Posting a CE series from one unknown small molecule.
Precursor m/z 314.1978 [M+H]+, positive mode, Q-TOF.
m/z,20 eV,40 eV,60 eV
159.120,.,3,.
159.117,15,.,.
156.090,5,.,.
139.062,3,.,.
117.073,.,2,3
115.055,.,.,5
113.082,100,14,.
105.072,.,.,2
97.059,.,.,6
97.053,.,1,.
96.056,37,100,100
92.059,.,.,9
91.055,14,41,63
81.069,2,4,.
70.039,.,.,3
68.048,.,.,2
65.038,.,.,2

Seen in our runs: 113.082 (C4H9N4+) tops the low-energy scan, 96.056 (C4H6N3+) tops the high-energy scan.
{"fragments": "159.117 C12H15+; 113.082 C4H9N4+; 96.056 C4H6N3+; 91.055 C7H7+", "formula": "C17H23N5O", "smiles": "CC(NC(=O)NC(c1ccccc1)C1CCCC1)c1nc[nH]n1"}
